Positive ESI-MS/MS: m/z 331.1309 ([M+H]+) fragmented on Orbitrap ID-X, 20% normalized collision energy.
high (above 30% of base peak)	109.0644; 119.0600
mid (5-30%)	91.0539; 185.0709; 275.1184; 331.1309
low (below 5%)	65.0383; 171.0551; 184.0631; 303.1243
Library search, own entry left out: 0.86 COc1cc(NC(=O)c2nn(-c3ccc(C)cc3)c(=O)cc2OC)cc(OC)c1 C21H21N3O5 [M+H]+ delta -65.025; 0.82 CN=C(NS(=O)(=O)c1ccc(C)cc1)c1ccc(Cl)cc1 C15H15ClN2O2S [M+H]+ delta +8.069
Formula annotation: C18H14N6O
What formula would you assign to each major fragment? 91.0539 C7H7+
2D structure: Cc1ccc(-n2nnc(C(=O)Nc3cccc4ncccc34)n2)cc1
